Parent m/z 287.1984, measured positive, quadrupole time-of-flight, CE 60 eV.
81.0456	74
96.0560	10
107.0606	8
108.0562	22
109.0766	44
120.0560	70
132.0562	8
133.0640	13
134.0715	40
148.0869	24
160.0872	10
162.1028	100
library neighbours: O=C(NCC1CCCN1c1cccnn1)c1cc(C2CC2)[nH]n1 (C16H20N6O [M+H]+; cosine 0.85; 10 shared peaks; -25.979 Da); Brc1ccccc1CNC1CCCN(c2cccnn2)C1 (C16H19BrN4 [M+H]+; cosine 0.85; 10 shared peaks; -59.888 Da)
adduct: [M+H]+
formula: C15H22N6
rdbe: 8
smiles: CCn1ccnc1CNCC1CCCN1c1cccnn1
